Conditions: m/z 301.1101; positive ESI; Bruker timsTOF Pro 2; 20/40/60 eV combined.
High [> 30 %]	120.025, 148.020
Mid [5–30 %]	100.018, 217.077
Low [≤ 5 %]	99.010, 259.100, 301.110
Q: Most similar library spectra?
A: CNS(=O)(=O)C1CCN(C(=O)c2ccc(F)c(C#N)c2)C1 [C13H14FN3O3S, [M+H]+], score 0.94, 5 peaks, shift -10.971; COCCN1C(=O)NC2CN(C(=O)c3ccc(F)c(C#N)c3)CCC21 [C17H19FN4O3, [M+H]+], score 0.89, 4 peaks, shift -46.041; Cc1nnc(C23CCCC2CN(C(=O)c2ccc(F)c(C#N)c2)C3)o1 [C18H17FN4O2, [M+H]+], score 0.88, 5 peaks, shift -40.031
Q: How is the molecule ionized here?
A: [M+H]+
Q: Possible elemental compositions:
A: C15H13FN4O2 (+1.9 ppm), C15H21FOS2 (+3.5 ppm), C11H22Cl2N2O3 (+6.9 ppm), C11H19ClF2N2O3 (-8.0 ppm); 41 CHNOPSFCl formulas within 10 ppm
Q: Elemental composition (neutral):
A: C15H13FN4O2
Q: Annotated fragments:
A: 217.077 C12H10FN2O+, 148.020 C8H3FNO+, 120.025 C7H3FN+, 100.018 C7H2N+
Q: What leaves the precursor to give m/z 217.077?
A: C3H4N2O
Q: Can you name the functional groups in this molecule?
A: amide; nitrile; benzene ring; pyrrolidine; aryl fluoride
Q: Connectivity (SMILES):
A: n1oc(C)nc1C1CCCN1C(=O)c1ccc(F)c(C#N)c1
